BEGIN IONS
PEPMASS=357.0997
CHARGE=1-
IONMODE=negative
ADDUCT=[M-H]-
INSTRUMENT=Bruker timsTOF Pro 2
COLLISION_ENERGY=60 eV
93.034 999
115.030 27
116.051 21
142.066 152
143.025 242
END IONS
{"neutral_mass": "358.1066", "formula": "C20H14N4O3", "smiles": "O=C(Nc1cccc(-c2nnco2)c1)c1ccc(Oc2ccccc2)nc1"}
